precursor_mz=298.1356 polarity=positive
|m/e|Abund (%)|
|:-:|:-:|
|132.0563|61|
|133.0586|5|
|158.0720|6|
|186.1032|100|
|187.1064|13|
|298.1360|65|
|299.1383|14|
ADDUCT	[M+H]+
FORMULA	C17H16FN3O
SMILES	C(#N)c1ccc(N2CCC(Oc3ccc(F)cc3)CC2)nc1
NAME	6-[4-(4-fluorophenoxy)piperidin-1-yl]pyridine-3-carbonitrile
INSTRUMENT	Bruker timsTOF Pro 2
COLLISION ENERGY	20 eV
CCS	176.7
